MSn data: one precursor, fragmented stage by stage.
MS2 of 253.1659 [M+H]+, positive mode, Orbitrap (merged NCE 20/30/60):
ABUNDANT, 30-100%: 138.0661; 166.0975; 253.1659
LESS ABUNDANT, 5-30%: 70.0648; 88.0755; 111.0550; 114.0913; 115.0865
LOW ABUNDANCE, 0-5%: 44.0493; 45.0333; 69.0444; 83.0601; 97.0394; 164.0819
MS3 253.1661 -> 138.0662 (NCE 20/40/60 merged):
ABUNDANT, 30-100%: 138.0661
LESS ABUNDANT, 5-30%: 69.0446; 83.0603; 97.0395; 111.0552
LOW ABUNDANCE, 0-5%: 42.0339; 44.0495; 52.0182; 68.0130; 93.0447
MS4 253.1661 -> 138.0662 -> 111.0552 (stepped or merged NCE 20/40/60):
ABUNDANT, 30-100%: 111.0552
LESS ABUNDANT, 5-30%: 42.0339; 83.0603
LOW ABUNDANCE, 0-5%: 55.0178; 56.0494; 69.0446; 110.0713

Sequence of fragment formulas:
C12H21N4O2+ -(C6H13NO)-> C6H8N3O+ -(CHN)-> C5H7N2O+
1. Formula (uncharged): C12H20N4O2
2. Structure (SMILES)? C1CN(c2nccn(CC)c2=O)CCN1CCO
